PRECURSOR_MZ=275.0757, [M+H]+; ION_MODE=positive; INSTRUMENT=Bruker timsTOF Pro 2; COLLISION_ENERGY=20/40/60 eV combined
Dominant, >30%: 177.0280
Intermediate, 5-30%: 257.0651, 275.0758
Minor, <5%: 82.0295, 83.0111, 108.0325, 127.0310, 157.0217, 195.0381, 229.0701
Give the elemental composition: C10H9F3N4O2. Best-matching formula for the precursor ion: C10H10F3N4O2+. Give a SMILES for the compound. c1(CNC(=O)c2ccn(CC(F)(F)F)n2)ccon1.
